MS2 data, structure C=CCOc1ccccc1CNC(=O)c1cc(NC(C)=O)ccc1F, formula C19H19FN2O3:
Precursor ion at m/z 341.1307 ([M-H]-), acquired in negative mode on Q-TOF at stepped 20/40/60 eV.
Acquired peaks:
90.0354  39 <C6H4N-> / 93.0346  86 <C6H5O-> / 110.0409  130 <C6H5FN-> / 118.0305  241 / 120.0456  147 <C7H6NO-> / 132.0456  197 <C8H6NO-> / 133.0649  33 <C9H9O-> / 136.0196  110 / 151.0437  82 <C8H6FNO-> / 152.0517  835 <C8H7FNO-> / 165.0474  23 <C8H6FN2O-> / 195.0556  39 / 237.0673  64 <C14H9N2O2-> / 265.0609  75 <C15H9N2O3-> / 280.0866  124 <C16H12N2O3-> / 341.1315  999 <C19H18FN2O3->
